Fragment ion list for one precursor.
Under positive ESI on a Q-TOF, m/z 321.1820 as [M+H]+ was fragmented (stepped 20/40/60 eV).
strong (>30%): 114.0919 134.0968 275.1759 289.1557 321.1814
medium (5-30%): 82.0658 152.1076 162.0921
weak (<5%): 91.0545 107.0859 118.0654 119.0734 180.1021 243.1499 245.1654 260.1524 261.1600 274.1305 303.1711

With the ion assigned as [M+H]+, the free molecule has mass 321.1820 - 1.0073 = 320.1747.
Got 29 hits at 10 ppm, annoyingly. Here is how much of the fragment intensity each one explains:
C10H24N8O2S +1.3 ppm, 93%
C17H24N2O4 +3.5 ppm, 100%
C11H25N6O3P +6.7 ppm, 94%
Best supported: C17H24N2O4, mass error +3.5 ppm, RDBE 7.
MS2 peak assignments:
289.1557 C16H21N2O3+, loss of methanol (CH4O)
275.1759 C16H23N2O2+, loss of formic acid (or H2O + CO) (CH2O2)
162.0921 C10H12NO+, loss of C7H13NO3
134.0968 C9H12N+, loss of C8H13NO4
114.0919 C6H12NO+, loss of C11H13NO3
82.0658 C5H8N+, loss of C12H17NO4
Thus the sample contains 1-(5-tert-butylpyridine-2-carbonyl)-2-(methoxymethyl)pyrrolidine-2-carboxylic acid (C17H24N2O4), drawn as COCC1(C(=O)O)CCCN1C(=O)c1ccc(C(C)(C)C)cn1.
